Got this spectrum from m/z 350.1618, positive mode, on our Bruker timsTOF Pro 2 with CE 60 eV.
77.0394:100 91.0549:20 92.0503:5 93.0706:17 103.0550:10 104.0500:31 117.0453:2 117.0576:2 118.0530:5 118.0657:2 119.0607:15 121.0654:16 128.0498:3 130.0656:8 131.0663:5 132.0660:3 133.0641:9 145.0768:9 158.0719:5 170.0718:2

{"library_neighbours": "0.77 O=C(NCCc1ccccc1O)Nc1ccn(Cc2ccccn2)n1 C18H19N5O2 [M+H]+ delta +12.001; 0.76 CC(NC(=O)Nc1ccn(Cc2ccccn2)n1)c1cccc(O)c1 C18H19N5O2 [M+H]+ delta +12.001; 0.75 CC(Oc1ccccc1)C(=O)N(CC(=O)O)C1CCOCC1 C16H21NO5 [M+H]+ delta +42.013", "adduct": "[M+H]+", "formula": "C19H19N5O2", "smiles": "CC(Oc1ccccc1)C(=O)Nc1ccccc1-c1nnnn1C1CC1"}
